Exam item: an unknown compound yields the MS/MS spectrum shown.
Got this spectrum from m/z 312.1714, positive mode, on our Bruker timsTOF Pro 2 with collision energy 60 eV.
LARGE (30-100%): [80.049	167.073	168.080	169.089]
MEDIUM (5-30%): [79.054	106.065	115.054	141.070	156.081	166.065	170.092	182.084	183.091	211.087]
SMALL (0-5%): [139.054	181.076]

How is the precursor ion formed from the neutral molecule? [M+H]+
Calc. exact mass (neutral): 311.1634
Any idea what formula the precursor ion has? C18H22N3O2+
Main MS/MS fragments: 169.089 C12H11N+; 168.080 C12H10N+; 167.073 C12H9N+
Annotation, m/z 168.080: C12H10N+
Fragment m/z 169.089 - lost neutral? C6H11N2O2
What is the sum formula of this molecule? C18H21N3O2
Unsaturation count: 10
Which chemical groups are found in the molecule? urea; benzene ring; pyridine
SMILES: O=C(NCC1CCCO1)NC(c1ccccc1)c1ccncc1
